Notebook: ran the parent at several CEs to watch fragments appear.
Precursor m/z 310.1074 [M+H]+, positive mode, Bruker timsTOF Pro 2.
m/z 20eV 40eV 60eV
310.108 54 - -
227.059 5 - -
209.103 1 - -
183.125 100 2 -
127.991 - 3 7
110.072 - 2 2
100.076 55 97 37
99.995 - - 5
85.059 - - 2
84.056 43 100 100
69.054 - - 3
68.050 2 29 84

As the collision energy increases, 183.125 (C8H15N4O+) gives way to 84.056 (C3H6N3+) as the dominant ion.
Annotate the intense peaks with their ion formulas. 183.125 C8H15N4O+; 100.076 C5H10NO+; 84.056 C3H6N3+; 68.050 C4H6N+. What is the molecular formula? C13H16ClN5O2. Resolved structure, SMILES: COC1CC(c2nncn2C)N(C(=O)c2cc(Cl)c[nH]2)C1.
